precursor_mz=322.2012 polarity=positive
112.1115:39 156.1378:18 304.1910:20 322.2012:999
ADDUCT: [M+H]+
NEUTRAL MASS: 321.1940
FORMULA: C18H27NO4
SMILES: COc1cc(C(C)=O)ccc1OCC(O)CN1CCCCCC1
INSTRUMENT: Orbitrap ID-X
COLLISION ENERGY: NCE 20
